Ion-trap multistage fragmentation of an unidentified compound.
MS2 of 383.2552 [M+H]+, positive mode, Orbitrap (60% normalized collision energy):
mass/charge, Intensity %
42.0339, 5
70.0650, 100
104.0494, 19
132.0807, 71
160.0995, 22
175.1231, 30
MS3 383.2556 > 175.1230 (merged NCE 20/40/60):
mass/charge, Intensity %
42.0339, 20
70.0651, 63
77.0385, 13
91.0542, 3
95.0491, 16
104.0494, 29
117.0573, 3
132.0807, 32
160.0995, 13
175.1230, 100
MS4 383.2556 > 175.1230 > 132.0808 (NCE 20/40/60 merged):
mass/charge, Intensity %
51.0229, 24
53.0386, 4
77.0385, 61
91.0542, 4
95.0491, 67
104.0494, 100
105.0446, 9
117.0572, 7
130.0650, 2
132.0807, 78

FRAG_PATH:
C21H31N6O+ -(C10H16N4O)-> C11H15N2+ -(C2H5N)-> C9H10N+
{"formula": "C21H30N6O", "smiles": "Cn1nccc1C1CN(C(=O)CCN2CCN(c3ccccc3)CC2)CC1N"}
